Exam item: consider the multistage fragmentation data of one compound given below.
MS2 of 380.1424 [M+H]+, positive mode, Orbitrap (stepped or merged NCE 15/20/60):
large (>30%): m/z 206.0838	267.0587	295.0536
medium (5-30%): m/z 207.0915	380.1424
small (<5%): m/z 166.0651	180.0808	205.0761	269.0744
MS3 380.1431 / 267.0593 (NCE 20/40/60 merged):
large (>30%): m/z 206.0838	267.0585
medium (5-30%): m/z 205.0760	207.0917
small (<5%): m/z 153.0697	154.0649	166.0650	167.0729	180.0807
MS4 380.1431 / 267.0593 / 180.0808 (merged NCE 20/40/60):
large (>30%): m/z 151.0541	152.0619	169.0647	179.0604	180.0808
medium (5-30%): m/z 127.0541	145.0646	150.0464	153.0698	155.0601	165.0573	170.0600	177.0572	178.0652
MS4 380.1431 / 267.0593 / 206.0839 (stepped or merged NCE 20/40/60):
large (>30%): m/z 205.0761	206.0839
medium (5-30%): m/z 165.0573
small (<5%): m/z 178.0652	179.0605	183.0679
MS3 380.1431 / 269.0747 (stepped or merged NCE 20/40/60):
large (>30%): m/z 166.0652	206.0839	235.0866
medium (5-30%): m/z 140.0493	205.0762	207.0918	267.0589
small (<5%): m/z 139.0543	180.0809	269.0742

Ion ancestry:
C21H22N3O2S+, minus C6H11NO gives C15H11N2OS+
C21H22N3O2S+, minus C6H9NO gives C15H13N2OS+
formula	C21H21N3O2S
smiles	C1CCC(NC(=O)CSc2nccn(-c3cccc4ccccc34)c2=O)C1
